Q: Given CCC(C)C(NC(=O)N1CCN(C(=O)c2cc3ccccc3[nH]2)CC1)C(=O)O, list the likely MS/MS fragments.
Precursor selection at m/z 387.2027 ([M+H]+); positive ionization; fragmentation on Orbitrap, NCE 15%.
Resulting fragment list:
226.1550 100 C11H20N3O2+
230.1288 52 C13H16N3O+
198.1601 51 C10H20N3O+
341.1972 32 C19H25N4O2+
87.0916 23 C4H11N2+
387.2025 16 C20H27N4O4+
144.0445 14 C9H6NO+
369.1919 7 C20H25N4O3+
242.1500 5 C11H20N3O3+
86.0964 5 C5H12N+
113.0711 4 C5H9N2O+
256.1078 3 C14H14N3O2+
